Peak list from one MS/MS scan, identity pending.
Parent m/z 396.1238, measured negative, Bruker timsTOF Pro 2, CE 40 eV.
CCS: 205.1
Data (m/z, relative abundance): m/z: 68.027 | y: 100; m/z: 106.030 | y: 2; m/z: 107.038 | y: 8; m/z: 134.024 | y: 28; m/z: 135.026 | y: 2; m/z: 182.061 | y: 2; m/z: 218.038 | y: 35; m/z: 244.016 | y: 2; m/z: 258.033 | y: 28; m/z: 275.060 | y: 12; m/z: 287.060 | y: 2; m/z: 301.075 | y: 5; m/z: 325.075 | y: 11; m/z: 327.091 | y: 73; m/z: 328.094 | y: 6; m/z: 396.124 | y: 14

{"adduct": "[M-H]-", "formula": "C20H20ClN5O2", "smiles": "O=C(CN1CCC(n2cncn2)C1)Nc1ccc(Oc2cccc(Cl)c2)cc1"}
